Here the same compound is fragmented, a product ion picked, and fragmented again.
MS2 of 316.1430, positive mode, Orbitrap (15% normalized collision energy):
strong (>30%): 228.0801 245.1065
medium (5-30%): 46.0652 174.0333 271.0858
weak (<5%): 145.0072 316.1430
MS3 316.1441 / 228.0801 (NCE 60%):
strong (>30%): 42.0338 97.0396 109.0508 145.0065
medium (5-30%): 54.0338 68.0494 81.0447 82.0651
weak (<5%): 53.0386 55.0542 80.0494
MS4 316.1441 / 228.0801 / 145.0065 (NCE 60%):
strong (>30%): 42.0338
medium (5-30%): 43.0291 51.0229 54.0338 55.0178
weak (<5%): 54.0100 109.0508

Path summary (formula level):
C12H22N5O3S+, minus C3H8N2O gives C9H14N3O2S+, minus C5H9N gives C4H5N2O2S+
Adduct	[M+H]+
Formula	C12H21N5O3S
Smiles	N(C(=O)NCC)C1CCN(S(=O)(=O)c2cnn(C)c2)CC1
